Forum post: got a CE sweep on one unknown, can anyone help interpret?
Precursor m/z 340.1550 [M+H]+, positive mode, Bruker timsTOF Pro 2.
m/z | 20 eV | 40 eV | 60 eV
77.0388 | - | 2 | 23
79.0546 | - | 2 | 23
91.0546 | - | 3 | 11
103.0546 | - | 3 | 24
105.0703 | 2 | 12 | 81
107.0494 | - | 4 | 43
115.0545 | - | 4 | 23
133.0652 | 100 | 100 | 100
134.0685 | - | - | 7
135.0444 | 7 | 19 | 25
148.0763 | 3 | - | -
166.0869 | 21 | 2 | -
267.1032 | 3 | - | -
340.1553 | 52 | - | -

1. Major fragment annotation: 166.0869 C9H12NO2+; 135.0444 C8H7O2+; 133.0652 C9H9O+; 115.0545 C9H7+; 107.0494 C7H7O+; 105.0703 C8H9+; 103.0546 C8H7+; 91.0546 C7H7+
2. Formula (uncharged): C20H21NO4
3. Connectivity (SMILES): CN(Cc1ccc(C(=O)O)cc1)C(=O)CC1OCCc2ccccc21
4. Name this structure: 4-{[2-(3,4-dihydro-1H-2-benzopyran-1-yl)-N-methylacetamido]methyl}benzoic acid
